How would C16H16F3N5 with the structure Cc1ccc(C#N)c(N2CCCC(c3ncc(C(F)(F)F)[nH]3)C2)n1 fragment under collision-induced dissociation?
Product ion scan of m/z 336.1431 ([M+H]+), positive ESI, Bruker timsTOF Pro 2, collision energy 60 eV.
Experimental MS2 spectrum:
**large (30-100%)** 92.0506 117.0464 119.0612 132.0688 143.0459 146.0721 149.0327 163.0672 168.0526 169.0653 182.0695 183.0755 187.0489 188.0558
**medium (5-30%)** 90.0347 155.0422 160.0876 167.0424 200.1192 203.0800
